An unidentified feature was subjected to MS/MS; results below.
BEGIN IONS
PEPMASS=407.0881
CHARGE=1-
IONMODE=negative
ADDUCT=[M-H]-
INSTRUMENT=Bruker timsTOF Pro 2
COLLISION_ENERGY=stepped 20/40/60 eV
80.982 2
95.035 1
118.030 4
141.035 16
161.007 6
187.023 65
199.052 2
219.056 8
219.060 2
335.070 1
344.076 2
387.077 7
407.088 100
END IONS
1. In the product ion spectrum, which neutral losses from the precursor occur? FH (hydrogen fluoride) to 387.077
2. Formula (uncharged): C22H17FN2O3S
3. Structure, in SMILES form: O=C1NCCN(C(=O)c2cc3c(s2)-c2ccccc2OC3)C1c1ccccc1F
